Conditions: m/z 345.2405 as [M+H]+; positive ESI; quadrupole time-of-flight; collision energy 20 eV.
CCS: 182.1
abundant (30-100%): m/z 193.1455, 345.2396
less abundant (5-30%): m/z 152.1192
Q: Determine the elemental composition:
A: C18H28N6O
Q: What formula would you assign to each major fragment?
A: 193.1455 C10H17N4+; 152.1192 C8H14N3+
Q: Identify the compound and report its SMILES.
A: Cn1nccc1C1OCCC1CNCCc1nnc2n1CCCCC2
